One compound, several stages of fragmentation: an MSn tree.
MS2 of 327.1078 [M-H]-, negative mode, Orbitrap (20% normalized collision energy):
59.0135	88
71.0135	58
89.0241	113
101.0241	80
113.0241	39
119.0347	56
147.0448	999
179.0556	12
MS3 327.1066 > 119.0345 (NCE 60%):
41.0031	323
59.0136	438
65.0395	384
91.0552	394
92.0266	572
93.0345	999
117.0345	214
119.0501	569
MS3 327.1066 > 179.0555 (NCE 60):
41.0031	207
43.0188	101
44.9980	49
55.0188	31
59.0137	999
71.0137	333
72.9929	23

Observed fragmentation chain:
C15H19O8- -(C11H12O4)-> C4H7O4-
C15H19O8- -(C9H8O2)-> C6H11O6-
Elemental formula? C15H20O8
Q: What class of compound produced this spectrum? Fatty Acyls / Fatty acyl glycosides
Proposed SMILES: O=C(CCOC1OC(CO)C(O)C(O)C1O)c1ccc(O)cc1
